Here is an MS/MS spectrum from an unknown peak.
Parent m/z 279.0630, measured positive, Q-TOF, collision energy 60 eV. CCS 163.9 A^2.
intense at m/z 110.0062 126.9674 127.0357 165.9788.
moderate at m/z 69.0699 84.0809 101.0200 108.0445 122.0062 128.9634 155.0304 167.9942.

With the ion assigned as [M+H]+, the free molecule has mass 279.0630 - 1.0073 = 278.0557.
54 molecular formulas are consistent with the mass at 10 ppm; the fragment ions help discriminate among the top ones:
C6H11F4N4O2P +0.5 ppm, 66%
C10H15FN2O2S2 -0.6 ppm, 84%
C9H11FN2O7 +2.5 ppm, 75%
C7H13F3N2O4S +3.3 ppm, 60%
C13H14N2OS2 +3.5 ppm, 93%
Note: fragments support C13H14N2OS2 best. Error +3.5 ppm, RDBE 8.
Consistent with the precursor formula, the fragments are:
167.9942 C7H6NS2+, loss of C6H9NO
165.9788 C7H4NS2+, loss of C6H11NO
84.0809 C5H10N+, loss of C8H5NOS2; tetrahydropyridinium (piperidine type)
69.0699 C5H9+, loss of C8H6N2OS2
Which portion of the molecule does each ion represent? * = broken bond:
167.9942 *c1cnc(-c2cccs2)s1
165.9788 *c1cnc(-c2cccs2)s1
84.0809 *N1CCCCC1
69.0699 *CCCCC*
The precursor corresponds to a C13H14N2OS2 species with structure O=C(c1cnc(-c2cccs2)s1)N1CCCCC1.
